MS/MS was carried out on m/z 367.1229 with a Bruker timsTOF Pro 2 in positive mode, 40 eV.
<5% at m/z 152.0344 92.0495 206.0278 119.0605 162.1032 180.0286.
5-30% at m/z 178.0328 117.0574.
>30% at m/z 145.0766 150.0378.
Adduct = [M+H]+
Candidate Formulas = C19H18N4O2S (+1.6 ppm), C14H24ClF4O2P (+4.8 ppm), C13H18ClF3N6O (-7.2 ppm), C24H18N2S (-9.4 ppm), C13H23N2O8P (-9.8 ppm); 125 CHNOPSFCl formulas within 10 ppm
Formula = C19H18N4O2S
Smiles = CC(NC(=O)CN1C(=O)CSc2ccccc21)c1nc2ccccc2[nH]1
